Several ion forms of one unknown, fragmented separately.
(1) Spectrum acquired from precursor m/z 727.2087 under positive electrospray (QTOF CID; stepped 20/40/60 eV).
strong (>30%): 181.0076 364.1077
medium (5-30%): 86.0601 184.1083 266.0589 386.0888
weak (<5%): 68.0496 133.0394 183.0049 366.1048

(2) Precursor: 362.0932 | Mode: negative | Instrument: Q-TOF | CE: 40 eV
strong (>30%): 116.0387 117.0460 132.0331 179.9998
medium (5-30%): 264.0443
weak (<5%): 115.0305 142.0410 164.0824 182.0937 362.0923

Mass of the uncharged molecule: 363.1007 from 727.2087 as [2M+H]+; 363.1005 from 362.0932 as [M-H]-.
1. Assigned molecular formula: C15H17N5O4S
2. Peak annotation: from the [2M+H]+ precursor, 364.1077 C15H18N5O4S+; 184.1083 C8H14N3O2+; 133.0394 C7H5N2O+; 86.0601 C4H8NO+; 68.0496 C4H6N+
3. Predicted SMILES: CCc1noc(C2CC(O)CN2S(=O)(=O)c2c[nH]c3ncccc23)n1
